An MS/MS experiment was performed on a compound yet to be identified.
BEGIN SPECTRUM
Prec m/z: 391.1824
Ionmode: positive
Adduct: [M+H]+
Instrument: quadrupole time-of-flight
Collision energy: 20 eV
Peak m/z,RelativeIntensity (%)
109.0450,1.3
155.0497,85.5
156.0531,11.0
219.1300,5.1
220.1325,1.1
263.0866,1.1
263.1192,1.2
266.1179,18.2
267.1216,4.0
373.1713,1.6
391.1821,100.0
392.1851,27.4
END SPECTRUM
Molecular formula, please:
C24H23FN2O2
Give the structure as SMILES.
O=C(NCc1ccccc1F)C1CCCN(C(=O)c2cccc3ccccc23)C1
